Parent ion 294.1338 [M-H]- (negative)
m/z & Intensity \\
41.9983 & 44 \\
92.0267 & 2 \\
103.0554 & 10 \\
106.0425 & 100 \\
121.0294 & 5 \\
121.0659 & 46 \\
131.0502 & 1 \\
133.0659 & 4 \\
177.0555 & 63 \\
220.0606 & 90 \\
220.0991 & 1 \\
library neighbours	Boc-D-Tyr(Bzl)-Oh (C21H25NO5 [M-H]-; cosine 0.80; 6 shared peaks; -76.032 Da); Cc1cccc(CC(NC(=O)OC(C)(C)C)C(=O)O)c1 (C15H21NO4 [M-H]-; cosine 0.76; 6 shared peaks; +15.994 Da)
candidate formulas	C16H22FNOS (+1.6 ppm), C8H18FN7O4 (+2.2 ppm), C13H23F2NO2S (-2.3 ppm), C15H21NO5 (-3.0 ppm), C11H17F4N5 (-3.2 ppm); 7 CHNOPSFCl formulas within 5 ppm
formula	C15H21NO5
class	Carboxylic acids and derivatives
groups	carboxylic acid, methoxy, carbamate, benzene ring
name	Boc-3-Methoxy-L-Phenylalanine
smiles	COc1cccc(CC(NC(=O)OC(C)(C)C)C(=O)O)c1
instrument	Orbitrap ID-X, MSn scans merged into one pseudo-MS2
collision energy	stepped or merged NCE 15/20/40/60
